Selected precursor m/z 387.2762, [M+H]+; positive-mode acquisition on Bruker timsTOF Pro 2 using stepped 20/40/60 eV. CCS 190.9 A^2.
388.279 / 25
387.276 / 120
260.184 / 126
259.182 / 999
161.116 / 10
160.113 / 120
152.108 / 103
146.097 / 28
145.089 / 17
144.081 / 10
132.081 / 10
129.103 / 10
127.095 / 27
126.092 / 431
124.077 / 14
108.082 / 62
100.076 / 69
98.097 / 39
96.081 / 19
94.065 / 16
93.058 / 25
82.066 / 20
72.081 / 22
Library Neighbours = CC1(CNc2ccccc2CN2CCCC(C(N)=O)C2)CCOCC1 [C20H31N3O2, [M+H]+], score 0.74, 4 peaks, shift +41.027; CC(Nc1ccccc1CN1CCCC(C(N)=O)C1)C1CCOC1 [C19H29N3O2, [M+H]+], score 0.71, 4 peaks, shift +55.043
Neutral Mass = 386.2682
Candidate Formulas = C19H35FN4O3 (-1.0 ppm), C22H34N4O2 (+1.9 ppm), C19H38ClF3N2 (+3.5 ppm), C27H34N2 (-8.5 ppm); 26 CHNOPSFCl formulas within 10 ppm
Formula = C22H34N4O2
Fragments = 259.182 C16H23N2O+, 160.113 C11H14N+, 152.108 C9H14NO+, 126.092 C7H12NO+, 100.076 C5H10NO+
Smiles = NC(=O)C1CCCN(Cc2ccccc2NC2CCN(C3CCOC3)CC2)C1
Name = 1-[(2-{[1-(oxolan-3-yl)piperidin-4-yl]amino}phenyl)methyl]piperidine-3-carboxamide
